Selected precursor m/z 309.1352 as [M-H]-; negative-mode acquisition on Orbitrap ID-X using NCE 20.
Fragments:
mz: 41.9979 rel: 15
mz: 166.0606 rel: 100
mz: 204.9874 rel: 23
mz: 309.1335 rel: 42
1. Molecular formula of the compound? C17H18N4O2
2. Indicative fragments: 41.9979 = cyanate
3. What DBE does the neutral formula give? 11
4. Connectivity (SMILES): Cc1cc2cc(CNC(=O)c3cnn4c3OCCC4)ccc2[nH]1
